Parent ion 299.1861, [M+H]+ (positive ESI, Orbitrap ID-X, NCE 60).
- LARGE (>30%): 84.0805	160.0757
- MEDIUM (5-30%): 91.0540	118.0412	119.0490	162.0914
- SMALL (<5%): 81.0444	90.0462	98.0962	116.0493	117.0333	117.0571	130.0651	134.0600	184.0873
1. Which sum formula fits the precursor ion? C17H23N4O+
2. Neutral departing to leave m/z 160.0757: C7H13N3
3. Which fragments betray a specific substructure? 91.0540 = benzyl/tropylium
4. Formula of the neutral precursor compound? C17H22N4O
5. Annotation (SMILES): O=C(NCCN1CCCC1)c1cccc(Cn2ccnc2)c1
